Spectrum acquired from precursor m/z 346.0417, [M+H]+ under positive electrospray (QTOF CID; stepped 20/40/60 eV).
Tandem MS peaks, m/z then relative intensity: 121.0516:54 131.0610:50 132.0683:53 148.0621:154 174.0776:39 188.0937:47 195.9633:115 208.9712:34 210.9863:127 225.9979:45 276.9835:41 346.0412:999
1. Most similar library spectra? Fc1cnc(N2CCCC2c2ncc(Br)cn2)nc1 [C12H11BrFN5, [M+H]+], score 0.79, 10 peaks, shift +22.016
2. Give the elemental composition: C13H12BrN7
3. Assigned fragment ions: 210.9863 C8H8BrN2+, 195.9633 C7H5BrN2+, 148.0621 C6H6N5+, 132.0683 C8H8N2+, 121.0516 C5H5N4+
4. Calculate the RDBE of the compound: 11
5. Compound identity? 5-bromo-2-(1-{1H-pyrazolo[3,4-d]pyrimidin-4-yl}pyrrolidin-2-yl)pyrimidine
6. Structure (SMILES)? C1CCN(c2ncnc3[nH]ncc23)C1c1ncc(Br)cn1
